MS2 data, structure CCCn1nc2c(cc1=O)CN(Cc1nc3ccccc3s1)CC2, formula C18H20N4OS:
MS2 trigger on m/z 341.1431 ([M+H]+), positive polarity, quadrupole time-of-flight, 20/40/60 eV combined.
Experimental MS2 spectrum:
+++ (over 30%): 150.053 192.114 193.122 206.130
++ (5 to 30%): 122.070 148.022 151.074 164.083 341.143
+ (up to 5%): 107.061 109.077 136.088
CCS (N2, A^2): 189.4
